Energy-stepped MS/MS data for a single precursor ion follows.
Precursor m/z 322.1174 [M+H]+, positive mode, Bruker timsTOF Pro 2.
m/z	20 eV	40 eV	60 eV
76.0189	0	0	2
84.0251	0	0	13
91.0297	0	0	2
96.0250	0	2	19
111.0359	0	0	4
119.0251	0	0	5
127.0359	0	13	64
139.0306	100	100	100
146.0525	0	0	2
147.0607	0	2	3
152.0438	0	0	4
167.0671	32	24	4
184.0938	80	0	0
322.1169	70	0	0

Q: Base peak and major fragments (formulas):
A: 184.0938 C10H12F2N+; 167.0671 C10H9F2+; 139.0306 C6H4FN2O+; 127.0359 C7H5F2+
Q: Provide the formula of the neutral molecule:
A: C16H14F3N3O
Q: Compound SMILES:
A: O=C(Nc1cncc(F)c1)N1CCCC1c1ccc(F)cc1F
